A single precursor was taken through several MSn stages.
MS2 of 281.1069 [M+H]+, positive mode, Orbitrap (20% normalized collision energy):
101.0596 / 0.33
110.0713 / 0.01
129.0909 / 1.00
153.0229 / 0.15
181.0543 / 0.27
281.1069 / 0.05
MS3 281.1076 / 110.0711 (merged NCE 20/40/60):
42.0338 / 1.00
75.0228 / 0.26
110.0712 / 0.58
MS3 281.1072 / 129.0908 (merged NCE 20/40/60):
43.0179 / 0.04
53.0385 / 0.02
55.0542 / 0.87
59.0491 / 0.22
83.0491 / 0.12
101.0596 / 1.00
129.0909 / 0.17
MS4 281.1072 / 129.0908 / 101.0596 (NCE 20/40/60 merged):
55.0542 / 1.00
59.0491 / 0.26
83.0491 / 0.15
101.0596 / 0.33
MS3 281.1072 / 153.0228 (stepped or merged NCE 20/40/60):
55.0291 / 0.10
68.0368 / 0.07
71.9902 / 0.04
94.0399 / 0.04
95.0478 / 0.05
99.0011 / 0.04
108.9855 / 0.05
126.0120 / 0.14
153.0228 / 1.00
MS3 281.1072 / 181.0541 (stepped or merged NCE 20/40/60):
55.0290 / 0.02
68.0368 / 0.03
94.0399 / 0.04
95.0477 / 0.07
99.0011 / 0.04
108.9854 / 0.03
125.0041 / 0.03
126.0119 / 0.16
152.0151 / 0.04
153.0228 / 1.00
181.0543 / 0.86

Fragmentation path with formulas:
C12H17N4O2S+, minus C5H4N4S gives C7H13O2+, minus C2H4 gives C5H9O2+
C12H17N4O2S+, minus C7H12O2 gives C5H5N4S+
C12H17N4O2S+, minus C5H8O2 gives C7H9N4S+
Formula	C12H16N4O2S
Name	ethyl 4-(7H-purin-8-ylsulfanyl)pentanoate
Smiles	CCOC(=O)CCC(C)Sc1nc2ncncc2[nH]1
